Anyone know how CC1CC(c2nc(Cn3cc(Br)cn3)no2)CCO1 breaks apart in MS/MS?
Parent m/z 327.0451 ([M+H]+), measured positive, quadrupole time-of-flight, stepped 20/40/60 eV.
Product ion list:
<mz>80.0379 81.0709 122.0598 126.0921 131.9454 137.0717 146.9558 154.0867 158.9559 173.9665 181.0976 200.9777 226.9567 327.0455</mz>
<intensity>4 4 2 6 2 2 6 2 31 4 3 100 3 53</intensity>
<ann>"C4H4N2+" "C6H9+" "C7H8NO+" "" "" "C7H9N2O+" "C3H4BrN2+" "" "C4H4BrN2+" "" "C9H13N2O2+" "C5H6BrN4+" "C6H4BrN4O+" "C12H16BrN4O2+"</ann>
CCS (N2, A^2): 168.6
